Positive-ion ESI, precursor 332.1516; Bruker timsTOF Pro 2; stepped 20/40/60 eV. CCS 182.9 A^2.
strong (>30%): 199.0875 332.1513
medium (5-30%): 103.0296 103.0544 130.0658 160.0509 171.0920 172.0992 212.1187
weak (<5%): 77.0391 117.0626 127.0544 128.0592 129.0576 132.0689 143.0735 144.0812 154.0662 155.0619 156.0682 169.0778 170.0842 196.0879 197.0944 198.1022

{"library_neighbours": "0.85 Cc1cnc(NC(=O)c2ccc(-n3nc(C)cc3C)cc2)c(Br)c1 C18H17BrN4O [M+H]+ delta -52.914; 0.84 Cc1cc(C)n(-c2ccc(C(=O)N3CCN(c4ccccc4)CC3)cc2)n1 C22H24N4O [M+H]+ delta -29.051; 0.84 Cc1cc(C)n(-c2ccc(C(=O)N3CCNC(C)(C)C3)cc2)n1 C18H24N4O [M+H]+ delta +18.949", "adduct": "[M+H]+", "neutral_mass": "331.1433", "candidate_formulas": "C12H23F2NO7 (+0.2 ppm), C8H20ClF2N9O (-1.3 ppm), C18H22ClN3O (-2.5 ppm), C19H17N5O (+3.1 ppm), C12H26FNO6S (-6.5 ppm); 41 CHNOPSFCl formulas within 10 ppm", "formula": "C19H17N5O", "precursor_ion": "C19H18N5O+", "fragments": "199.0875 C12H11N2O+; 172.0992 C11H12N2+; 171.0920 C11H11N2+", "rdbe": "14", "groups": "amide, nitrile, benzene ring, pyridine, pyrazole", "smiles": "c1cc(C(=O)N(C)c2ncccc2C#N)ccc1-n1nc(C)cc1C"}
